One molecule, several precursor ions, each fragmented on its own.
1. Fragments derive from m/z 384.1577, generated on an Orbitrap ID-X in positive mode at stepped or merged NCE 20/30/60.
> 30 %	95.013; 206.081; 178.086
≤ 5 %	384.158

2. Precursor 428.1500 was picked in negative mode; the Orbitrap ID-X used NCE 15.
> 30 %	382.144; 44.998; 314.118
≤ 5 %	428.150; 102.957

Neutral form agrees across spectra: 383.1504 from 384.1577 as [M+H]+; 383.1518 from 428.1500 as [M+HCOO]-.
Q: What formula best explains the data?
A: C17H25N3O5S
Q: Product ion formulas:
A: from the [M+H]+ precursor, 206.081 C11H12NO3+; 178.086 C10H12NO2+; 95.013 C5H3O2+
Q: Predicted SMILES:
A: O=C(NCCN1CCS(=O)(=O)CC1)C1CCCCN1C(=O)c1ccco1
